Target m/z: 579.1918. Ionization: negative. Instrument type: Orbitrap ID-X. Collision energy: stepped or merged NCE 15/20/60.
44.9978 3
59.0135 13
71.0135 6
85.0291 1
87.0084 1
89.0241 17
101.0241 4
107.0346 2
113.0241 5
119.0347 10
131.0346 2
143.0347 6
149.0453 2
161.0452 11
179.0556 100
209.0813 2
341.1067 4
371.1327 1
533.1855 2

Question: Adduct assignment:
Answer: [M+HCOO]-
Question: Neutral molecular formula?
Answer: C23H34O14
Question: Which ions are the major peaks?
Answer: 179.0556 C6H11O6-; 161.0452 C6H9O5-; 143.0347 C6H7O4-; 119.0347 C4H7O4-; 113.0241 C5H5O3-; 89.0241 C3H5O3-; 71.0135 C3H3O2-; 59.0135 C2H3O2-
Question: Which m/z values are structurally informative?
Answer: 113.0241 = hexuronic-acid or hexose ring fragment, 59.0135 = acetate or sugar cross-ring ion
Question: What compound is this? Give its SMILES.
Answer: COc1cc(C=CCOC2OC(CO)C(O)C(O)C2O)cc(OC)c1OC1OC(CO)C(O)C(O)C1O
Question: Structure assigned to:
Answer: Isosyringinoside
